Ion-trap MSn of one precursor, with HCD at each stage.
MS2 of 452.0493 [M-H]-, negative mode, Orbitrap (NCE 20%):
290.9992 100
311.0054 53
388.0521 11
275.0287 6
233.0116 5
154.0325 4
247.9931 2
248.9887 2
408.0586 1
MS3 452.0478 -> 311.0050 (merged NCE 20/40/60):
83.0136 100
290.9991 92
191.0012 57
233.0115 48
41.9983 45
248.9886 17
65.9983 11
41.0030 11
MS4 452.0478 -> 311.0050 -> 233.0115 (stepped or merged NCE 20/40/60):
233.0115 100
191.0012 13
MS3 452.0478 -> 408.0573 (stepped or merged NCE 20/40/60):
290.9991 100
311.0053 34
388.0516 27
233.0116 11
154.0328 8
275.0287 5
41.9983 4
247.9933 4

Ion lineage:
C19H16ClFN3O5S- -(CO2)-> C18H16ClFN3O3S-
FORMULA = C19H17ClFN3O5S
SMILES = Cc1onc(-c2c(F)cccc2Cl)c1C(=O)NC1C(=O)N2C1SC(C)(C)C2C(=O)O
NAME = Flucloxacillin
